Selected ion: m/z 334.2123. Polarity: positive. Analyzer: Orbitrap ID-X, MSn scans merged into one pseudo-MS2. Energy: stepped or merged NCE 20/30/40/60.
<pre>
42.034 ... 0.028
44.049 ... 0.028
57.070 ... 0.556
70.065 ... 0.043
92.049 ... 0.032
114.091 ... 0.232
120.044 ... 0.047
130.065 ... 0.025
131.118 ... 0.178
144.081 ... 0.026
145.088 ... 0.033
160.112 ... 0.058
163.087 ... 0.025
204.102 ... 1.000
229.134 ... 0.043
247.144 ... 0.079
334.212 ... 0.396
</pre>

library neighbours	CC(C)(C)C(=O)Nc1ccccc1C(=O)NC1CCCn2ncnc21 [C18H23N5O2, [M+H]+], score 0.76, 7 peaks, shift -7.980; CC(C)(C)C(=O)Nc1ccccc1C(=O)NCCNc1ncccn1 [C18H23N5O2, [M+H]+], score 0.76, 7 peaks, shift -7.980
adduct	[M+H]+
neutral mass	333.2052
formula	C18H27N3O3
fragments	204.102 C12H14NO2+, 114.091 C6H12NO+, 57.070 C4H9+
smiles	CC(C)(C)C(=O)Nc1ccccc1C(=O)NCCN1CCOCC1
